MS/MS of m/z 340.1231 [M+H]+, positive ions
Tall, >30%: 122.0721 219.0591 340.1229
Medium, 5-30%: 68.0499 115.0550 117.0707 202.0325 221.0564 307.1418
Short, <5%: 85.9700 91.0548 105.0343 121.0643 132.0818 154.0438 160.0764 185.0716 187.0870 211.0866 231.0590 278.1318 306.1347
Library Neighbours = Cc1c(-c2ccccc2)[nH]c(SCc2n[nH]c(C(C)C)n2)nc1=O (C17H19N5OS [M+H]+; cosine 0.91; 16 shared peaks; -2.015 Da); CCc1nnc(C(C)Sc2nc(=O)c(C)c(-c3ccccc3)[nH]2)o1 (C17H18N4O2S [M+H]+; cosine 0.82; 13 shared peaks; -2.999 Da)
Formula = C17H17N5OS
Fragments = 219.0591 C11H11N2OS+, 202.0325 C11H8NOS+, 122.0721 C6H8N3+
Rdbe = 12
Groups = thioether; benzene ring; pyrimidine
Smiles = Cc1c(-c2ccccc2)[nH]c(SCc2nc(C3CC3)n[nH]2)nc1=O
Instrument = Bruker timsTOF Pro 2
Collision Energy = stepped 20/40/60 eV
Ccs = 175.8
